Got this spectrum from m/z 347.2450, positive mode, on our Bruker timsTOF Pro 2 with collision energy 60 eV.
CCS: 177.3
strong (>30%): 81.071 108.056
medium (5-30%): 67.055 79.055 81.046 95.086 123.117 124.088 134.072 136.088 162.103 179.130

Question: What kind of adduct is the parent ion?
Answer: [M+H]+
Question: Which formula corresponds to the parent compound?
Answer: C19H30N4O2
Question: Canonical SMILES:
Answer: CC(C)(C(=O)NC1CCN(c2cccnn2)CC1)C1CCC(O)CC1
Question: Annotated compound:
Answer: 2-(4-hydroxycyclohexyl)-2-methyl-N-[1-(pyridazin-3-yl)piperidin-4-yl]propanamide
